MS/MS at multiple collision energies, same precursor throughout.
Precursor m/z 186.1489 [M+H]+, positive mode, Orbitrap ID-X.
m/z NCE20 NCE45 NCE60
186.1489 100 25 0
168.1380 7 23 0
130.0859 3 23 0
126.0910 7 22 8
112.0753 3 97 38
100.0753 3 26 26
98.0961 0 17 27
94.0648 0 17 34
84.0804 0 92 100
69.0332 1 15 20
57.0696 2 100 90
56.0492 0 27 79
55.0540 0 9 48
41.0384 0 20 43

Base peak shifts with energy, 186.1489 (C10H20NO2+) first, then 84.0804 (C5H10N+) at the top of the ramp.
{"fragments": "168.1380 C10H18NO+, 130.0859 C6H12NO2+, 126.0910 C7H12NO+, 112.0753 C6H10NO+, 100.0753 C5H10NO+, 98.0961 C6H12N+, 94.0648 C6H8N+, 84.0804 C5H10N+", "formula": "C10H19NO2", "smiles": "C(C)(C)CN1CCC(C(=O)O)CC1"}
